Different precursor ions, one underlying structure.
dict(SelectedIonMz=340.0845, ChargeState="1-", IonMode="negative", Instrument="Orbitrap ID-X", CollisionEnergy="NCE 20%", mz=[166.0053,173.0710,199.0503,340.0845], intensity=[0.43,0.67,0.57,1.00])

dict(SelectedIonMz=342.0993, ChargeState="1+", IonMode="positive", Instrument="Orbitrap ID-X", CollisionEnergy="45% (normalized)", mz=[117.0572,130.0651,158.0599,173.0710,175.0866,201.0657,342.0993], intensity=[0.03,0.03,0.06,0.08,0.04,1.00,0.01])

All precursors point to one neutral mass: 341.0918 from 340.0845 as [M-H]-, 341.0920 from 342.0993 as [M+H]+.
1. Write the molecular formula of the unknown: C18H16ClN3O2
2. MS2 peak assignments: from the [M+H]+ precursor, 201.0657 C11H9N2O2+; 175.0866 C10H11N2O+; 173.0710 C10H9N2O+; 158.0599 C10H8NO+
3. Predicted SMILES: O=C(NCc1ccc(Cl)cc1)NCc1ccc(-c2ccoc2)nc1
